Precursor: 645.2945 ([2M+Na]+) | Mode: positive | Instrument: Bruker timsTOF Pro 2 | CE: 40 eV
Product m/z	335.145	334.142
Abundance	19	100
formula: C19H21NO3
rdbe: 10
